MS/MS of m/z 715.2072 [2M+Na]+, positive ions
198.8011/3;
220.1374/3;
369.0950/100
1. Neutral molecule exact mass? 346.1084
2. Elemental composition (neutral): C18H19ClN2O3
3. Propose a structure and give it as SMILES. Cc1occc1C(=O)N1CCN(C(=O)Cc2ccccc2Cl)CC1
4. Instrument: Bruker timsTOF Pro 2
5. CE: 60 eV
6. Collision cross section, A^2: 248.2
